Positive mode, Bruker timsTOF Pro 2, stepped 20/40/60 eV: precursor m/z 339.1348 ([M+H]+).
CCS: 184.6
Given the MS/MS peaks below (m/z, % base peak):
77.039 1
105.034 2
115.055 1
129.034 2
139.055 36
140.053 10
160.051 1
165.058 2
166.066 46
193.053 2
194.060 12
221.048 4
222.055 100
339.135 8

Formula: C19H18N2O4
Smiles: O=C(NCC1COCCO1)c1ccc2noc(-c3ccccc3)c2c1
